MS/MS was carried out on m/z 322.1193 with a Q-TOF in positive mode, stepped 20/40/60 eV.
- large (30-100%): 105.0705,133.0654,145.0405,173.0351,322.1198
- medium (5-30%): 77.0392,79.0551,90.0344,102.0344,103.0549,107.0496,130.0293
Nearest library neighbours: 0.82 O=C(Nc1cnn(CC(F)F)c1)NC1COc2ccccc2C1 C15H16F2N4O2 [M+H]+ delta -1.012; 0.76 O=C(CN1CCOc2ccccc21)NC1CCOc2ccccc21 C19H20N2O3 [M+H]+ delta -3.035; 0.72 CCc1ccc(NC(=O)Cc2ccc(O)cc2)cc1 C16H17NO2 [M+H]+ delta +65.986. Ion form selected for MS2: [M+H]+. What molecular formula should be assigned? C18H15N3O3. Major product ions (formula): 173.0351 C9H5N2O2+, 145.0405 C8H5N2O+, 133.0654 C9H9O+, 105.0705 C8H9+, 103.0549 C8H7+. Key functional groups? amide, benzene ring. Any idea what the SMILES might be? O=C(NC1COc2ccccc2C1)c1n[nH]c(=O)c2ccccc12.
